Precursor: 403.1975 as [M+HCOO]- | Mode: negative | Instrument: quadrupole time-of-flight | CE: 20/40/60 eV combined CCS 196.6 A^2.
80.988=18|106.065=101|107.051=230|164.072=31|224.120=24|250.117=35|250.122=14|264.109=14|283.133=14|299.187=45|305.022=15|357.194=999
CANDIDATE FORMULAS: C19H26N4O3 (-3.3 ppm), C17H33F3S2 (+4.8 ppm), C17H31N2O4P (-7.9 ppm); 45 CHNOPSFCl formulas within 10 ppm
FORMULA: C19H26N4O3
FRAGMENTS: 357.194 C19H25N4O3-, 250.117 C12H16N3O3-, 164.072 C9H10NO2-, 107.051 C7H7O-, 106.065 C7H8N-
SMILES: CN1CCOC(CNC(=O)COc2ccc(C)cc2)C1c1cncn1C
NAME: N-{[(2S,3S)-4-methyl-3-(1-methyl-1H-imidazol-5-yl)morpholin-2-yl]methyl}-2-(4-methylphenoxy)acetamide
